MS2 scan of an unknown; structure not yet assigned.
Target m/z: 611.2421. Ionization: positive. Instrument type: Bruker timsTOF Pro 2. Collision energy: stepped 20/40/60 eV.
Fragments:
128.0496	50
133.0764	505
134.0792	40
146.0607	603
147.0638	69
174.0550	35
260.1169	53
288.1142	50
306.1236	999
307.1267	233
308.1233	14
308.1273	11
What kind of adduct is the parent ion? [2M+H]+
Precursor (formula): C36H31N6O4+
Determine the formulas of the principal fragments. 306.1236 C18H16N3O2+, 288.1142 C18H14N3O+, 260.1169 C17H14N3+, 174.0550 C10H8NO2+, 146.0607 C9H8NO+, 133.0764 C8H9N2+, 128.0496 C9H6N+
What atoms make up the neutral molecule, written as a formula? C18H15N3O2
Identify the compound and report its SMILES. O=C1CC(C(=O)Nc2ccc3[nH]ccc3c2)c2ccccc2N1
